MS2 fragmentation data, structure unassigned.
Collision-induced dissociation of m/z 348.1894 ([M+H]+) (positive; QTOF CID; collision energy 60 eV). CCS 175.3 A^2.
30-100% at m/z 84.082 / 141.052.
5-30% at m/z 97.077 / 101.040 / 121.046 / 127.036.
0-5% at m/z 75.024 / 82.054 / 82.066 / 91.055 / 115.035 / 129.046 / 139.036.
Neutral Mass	347.1809
Precursor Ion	C19H24F2N3O+
Formula	C19H23F2N3O
Smiles	CCc1nccn1C1CCCN(C(=O)CCc2cccc(F)c2F)C1
